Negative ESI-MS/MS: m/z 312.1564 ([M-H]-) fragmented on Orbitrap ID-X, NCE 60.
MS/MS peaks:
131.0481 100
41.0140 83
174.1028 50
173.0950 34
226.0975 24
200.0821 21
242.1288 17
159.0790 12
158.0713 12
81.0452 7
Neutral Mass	313.1651
Formula	C15H19N7O
Fragments	174.1028 C10H12N3-; 173.0950 C10H11N3-; 131.0481 C7H5N3-
Smiles	CC(C)c1nc2ccc(NC(=O)CCCn3cnnn3)cc2[nH]1
